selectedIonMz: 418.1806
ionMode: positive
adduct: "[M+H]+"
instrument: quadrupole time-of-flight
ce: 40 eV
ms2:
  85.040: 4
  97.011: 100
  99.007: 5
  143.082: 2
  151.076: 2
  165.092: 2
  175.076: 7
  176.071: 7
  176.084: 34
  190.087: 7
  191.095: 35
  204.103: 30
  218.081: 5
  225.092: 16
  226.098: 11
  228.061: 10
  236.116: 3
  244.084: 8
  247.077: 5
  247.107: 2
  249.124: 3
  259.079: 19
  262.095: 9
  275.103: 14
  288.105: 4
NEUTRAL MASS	417.1722
PRECURSOR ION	C21H28N3O4S+
FRAGMENTS	204.103 C12H14NO2+, 191.095 C11H13NO2+, 97.011 C5H5S+
FORMULA	C21H27N3O4S
RDBE	10
GROUPS	amide; imide; methoxy; tertiary amine; urea; benzene ring; thiophene
SMILES	CCCNC(=O)NC(=O)CN1CCc2cc(OC)c(OC)cc2C1c1cccs1
